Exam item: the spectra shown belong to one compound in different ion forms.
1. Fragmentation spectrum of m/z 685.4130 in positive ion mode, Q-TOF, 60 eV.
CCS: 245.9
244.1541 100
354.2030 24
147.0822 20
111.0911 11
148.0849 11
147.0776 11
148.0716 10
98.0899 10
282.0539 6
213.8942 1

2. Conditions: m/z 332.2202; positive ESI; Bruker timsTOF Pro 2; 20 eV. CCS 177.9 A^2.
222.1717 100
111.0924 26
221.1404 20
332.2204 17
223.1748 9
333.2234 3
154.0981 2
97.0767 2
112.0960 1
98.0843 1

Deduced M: 331.2119 from 685.4130 as [2M+Na]+; 331.2129 from 332.2202 as [M+H]+.
Q: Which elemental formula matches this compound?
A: C16H25N7O
Q: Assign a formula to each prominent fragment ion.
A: from the [2M+Na]+ precursor, 244.1541 C11H19N5Na+; 148.0849 C6H11N3Na+; 111.0911 C6H11N2+
Q: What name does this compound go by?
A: 2-(3-cyclopropyl-1,2,4-oxadiazol-5-yl)-4-[(5-ethyl-4-methyl-4H-1,2,4-triazol-3-yl)methyl]-1-methylpiperazine
Q: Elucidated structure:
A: C(c1nnc(CC)n1C)N1CCN(C)C(c2nc(C3CC3)no2)C1
